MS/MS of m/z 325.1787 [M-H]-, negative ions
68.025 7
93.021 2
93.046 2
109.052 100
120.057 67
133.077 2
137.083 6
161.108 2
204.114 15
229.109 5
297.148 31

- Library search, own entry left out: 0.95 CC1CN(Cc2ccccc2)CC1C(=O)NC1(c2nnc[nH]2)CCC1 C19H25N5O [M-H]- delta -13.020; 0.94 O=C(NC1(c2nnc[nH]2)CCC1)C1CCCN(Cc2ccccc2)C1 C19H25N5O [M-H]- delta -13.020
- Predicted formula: C17H22N6O
- Assigned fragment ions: 297.148 C15H17N6O-, 204.114 C11H14N3O-, 120.057 C6H6N3-, 109.052 C4H5N4-, 68.025 C2H2N3-
- Report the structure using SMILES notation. CC1CN(c2ccccn2)CC1C(=O)NC1(c2nnc[nH]2)CCC1
- Instrument: Bruker timsTOF Pro 2
- Which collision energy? 40 eV
- Collision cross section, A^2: 187.9
